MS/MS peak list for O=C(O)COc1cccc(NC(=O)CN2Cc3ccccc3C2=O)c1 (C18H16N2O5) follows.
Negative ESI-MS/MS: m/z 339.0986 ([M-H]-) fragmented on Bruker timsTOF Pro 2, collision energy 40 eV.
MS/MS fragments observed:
| ProductMz | Int. | Ion |
| ----- | ----- | ----- |
| 90.034 | 13.5 | C6H4N- |
| 107.051 | 15.6 | C7H7O- |
| 108.045 | 37.7 |  |
| 134.026 | 96.3 | C7H4NO2- |
| 148.038 | 9.1 |  |
| 172.038 | 21.4 |  |
| 172.042 | 16.6 | C10H6NO2- |
| 222.054 | 100.0 |  |
| 223.067 | 36.9 |  |
| 236.075 | 27.3 | C15H10NO2- |
| 238.085 | 27.5 |  |
| 257.094 | 84.2 |  |
| 259.097 | 13.9 |  |
| 281.095 | 64.0 | C16H13N2O3- |
CCS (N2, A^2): 191.2
